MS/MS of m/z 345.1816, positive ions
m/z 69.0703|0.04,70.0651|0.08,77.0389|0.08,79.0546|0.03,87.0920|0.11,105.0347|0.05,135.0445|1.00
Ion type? [M+H]+. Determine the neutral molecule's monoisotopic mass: 344.1736. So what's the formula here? C19H24N2O4. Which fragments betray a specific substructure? 135.0445 = methylenedioxybenzyl or methoxybenzoyl; 77.0389 = phenyl; 70.0651 = pyrrolinium (proline/pyrrolidine immonium). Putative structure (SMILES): O=C(Cc1ccc2c(c1)OCO2)NC1CCN(C(=O)C2CCCC2)C1. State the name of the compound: 2-(1,3-dioxaindan-5-yl)-N-(1-cyclopentanecarbonylpyrrolidin-3-yl)acetamide. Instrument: Bruker timsTOF Pro 2. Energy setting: 60 eV. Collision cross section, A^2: 186.7.
